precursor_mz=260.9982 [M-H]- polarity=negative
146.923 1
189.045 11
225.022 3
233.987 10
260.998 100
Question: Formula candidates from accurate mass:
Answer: C6H9F2O7P (+0.3 ppm), C11H12ClFS2 (+0.7 ppm), C8H7FN2O5S (-1.9 ppm), C13H8Cl2N2 (-3.7 ppm), C10H11ClO4S (-4.5 ppm); 23 CHNOPSFCl formulas within 5 ppm
Question: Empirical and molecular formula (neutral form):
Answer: C13H8Cl2N2
Question: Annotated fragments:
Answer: 233.987 C12H6Cl2N-, 189.045 C13H5N2-
Question: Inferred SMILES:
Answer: N#CC(=Cc1ccc[nH]1)c1ccc(Cl)c(Cl)c1
Question: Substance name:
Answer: ANI-7
Question: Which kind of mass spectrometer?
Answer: Orbitrap ID-X
Question: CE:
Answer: stepped or merged NCE 20/45/60
